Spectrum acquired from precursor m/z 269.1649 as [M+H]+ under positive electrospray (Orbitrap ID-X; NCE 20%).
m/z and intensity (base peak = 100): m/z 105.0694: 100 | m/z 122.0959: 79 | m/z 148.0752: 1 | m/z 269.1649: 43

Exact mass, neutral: 268.1576
So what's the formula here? C17H20N2O
Give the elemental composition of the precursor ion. C17H21N2O+
Which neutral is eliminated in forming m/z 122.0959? C9H9NO
Compound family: Benzenoids > Benzene and substituted derivatives
Functional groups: urea, benzene ring
Report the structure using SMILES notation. O=C(NCCc1ccccc1)NCCc1ccccc1
What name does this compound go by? 1,3-Diphenethylurea
